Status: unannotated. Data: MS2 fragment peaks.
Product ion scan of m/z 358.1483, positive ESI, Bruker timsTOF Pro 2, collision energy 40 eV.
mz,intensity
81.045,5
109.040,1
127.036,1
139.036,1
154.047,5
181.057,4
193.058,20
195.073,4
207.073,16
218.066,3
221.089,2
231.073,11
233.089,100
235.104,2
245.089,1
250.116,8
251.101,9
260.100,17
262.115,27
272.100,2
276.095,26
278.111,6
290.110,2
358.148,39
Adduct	[M+H]+
Formula	C18H17F2N5O
Smiles	c1ccn(CC(=O)NC2CCc3nc(-c4ccc(F)cc4F)cn3C2)n1
